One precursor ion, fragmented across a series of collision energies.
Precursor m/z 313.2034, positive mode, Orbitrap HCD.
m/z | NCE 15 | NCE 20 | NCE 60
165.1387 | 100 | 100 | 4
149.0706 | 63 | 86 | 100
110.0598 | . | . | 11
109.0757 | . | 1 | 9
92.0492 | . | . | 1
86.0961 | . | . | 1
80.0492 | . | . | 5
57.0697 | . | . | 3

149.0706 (C8H9N2O+) becomes the base peak at high energy, while 165.1387 (C10H17N2+) holds that role at low energy.
Adduct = [M+H]+
Fragments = 165.1387 C10H17N2+, 149.0706 C8H9N2O+, 110.0598 C6H8NO+
Formula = C18H24N4O
Smiles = Cc1cc(NC(=O)N(Cc2ccccn2)CC(C)C)cc(C)n1
